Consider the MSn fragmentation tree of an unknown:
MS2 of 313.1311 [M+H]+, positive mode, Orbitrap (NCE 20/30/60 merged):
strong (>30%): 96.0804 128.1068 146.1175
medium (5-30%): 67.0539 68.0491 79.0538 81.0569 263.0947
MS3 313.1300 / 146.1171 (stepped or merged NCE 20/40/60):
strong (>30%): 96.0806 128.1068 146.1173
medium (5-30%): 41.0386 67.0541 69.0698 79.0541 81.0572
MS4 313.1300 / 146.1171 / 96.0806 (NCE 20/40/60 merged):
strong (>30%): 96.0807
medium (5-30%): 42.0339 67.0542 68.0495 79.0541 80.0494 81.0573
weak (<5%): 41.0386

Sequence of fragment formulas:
C15H22ClN2O3+, minus C8H6ClNO gives C7H16NO2+, minus CH6O2 gives C6H10N+
Formula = C15H21ClN2O3
Smiles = COCC1(O)CCN(C(=O)Nc2ccc(Cl)cc2C)CC1
